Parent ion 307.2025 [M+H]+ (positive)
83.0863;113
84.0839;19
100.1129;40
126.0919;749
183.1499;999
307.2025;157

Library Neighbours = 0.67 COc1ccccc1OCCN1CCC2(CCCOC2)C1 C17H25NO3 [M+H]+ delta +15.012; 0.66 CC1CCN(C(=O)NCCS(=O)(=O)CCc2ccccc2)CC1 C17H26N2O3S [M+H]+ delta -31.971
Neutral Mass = 306.1943
Formula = C17H26N2O3
Precursor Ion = C17H27N2O3+
Fragments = 183.1499 C10H19N2O+, 126.0919 C7H12NO+, 100.1129 C6H14N+, 83.0863 C6H11+
Smiles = c1(OC)cccc(OC(C)CNC(=O)N2C(C)CCC2C)c1
Name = N-[2-(3-methoxyphenoxy)propyl]-2,5-dimethylpyrrolidine-1-carboxamide
Instrument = Bruker timsTOF Pro 2
Collision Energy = 20 eV
Ccs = 178.5
